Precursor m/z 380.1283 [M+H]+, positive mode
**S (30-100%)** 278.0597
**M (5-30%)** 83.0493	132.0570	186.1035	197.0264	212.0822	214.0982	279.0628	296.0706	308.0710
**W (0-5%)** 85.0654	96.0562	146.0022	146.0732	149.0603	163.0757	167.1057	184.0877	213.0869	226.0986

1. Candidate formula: C17H21N3O5S
2. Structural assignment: CCc1ccc(S(=O)(=O)Nc2ccn(C3CCOCC3)n2)cc1C(=O)O
3. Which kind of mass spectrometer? Bruker timsTOF Pro 2
4. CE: 40 eV
5. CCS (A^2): 184.3
